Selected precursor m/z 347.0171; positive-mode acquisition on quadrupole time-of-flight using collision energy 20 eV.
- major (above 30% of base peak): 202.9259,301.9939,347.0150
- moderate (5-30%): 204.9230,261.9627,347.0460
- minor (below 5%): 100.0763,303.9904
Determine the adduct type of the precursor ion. [M+H]+
What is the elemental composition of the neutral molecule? C13H16BrClN2O2
Deduced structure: CC1OCCN(Cc2ccc(Cl)cc2Br)C1C(N)=O
